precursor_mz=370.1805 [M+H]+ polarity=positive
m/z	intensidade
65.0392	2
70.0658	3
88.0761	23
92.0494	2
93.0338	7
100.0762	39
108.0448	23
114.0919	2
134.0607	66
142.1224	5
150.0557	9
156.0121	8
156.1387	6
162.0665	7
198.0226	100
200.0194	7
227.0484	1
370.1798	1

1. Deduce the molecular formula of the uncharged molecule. C17H27N3O4S
2. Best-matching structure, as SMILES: CC(=O)Nc1ccc(S(=O)(=O)NCC(C(C)C)N2CCOCC2)cc1
3. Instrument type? Bruker timsTOF Pro 2
4. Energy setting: 40 eV
5. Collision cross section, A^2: 190.7
